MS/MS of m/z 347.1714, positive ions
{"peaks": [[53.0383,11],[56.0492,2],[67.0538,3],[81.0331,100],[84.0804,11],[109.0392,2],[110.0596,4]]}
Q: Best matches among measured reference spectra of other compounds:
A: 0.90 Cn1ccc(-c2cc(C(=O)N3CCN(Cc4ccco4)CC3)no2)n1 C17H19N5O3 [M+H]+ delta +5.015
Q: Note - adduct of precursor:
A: [M+H]+
Q: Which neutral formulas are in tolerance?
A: C17H22N4O4 (+0.1 ppm), C18H18N8 (-3.8 ppm), C18H23FN4S (+4.0 ppm), C20H21F3N2 (-4.5 ppm), C14H29ClF2N2OS (-4.6 ppm); 29 CHNOPSFCl formulas within 5 ppm
Q: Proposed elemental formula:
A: C17H22N4O4
Q: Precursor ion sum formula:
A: C17H23N4O4+
Q: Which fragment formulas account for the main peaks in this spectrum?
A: 110.0596 C6H8NO+; 84.0804 C5H10N+; 81.0331 C5H5O+; 67.0538 C5H7+; 53.0383 C4H5+
Q: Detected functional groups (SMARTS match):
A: urea; piperidine; furan
Q: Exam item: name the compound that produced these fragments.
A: 3-[(3-CYCLOPROPYL-1,2,4-OXADIAZOL-5-YL)METHOXY]-N-[(FURAN-2-YL)METHYL]PIPERIDINE-1-CARBOXAMIDE
Q: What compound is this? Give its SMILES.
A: O=C(NCc1ccco1)N1CCCC(OCc2nc(C3CC3)no2)C1
Q: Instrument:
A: Orbitrap ID-X
Q: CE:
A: 60% (normalized)
